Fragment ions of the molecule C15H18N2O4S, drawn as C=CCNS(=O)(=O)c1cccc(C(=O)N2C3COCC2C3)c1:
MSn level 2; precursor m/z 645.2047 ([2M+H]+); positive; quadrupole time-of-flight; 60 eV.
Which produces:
83.049  59 C5H7O+
105.034  187 C7H5O+
121.029  98
168.996  398 C7H5O3S+
184.007  97 C7H6NO3S+
224.038  1000 C10H10NO3S+
